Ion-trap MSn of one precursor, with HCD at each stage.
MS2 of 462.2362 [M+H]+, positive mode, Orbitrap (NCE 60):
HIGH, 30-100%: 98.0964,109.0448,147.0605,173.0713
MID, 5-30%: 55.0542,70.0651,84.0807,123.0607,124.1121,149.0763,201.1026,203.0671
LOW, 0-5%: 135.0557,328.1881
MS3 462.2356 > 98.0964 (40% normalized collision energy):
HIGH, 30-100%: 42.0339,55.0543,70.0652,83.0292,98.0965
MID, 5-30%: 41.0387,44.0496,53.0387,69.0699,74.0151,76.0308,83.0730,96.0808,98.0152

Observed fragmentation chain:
C28H30F2N3O+ -(C22H18F2N2O)-> C6H12N+
1. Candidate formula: C28H29F2N3O
2. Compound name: pimozide
3. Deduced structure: c1ccc2c(c1)[nH]c(=O)n2C1CCN(CCCC(c2ccc(F)cc2)c2ccc(F)cc2)CC1
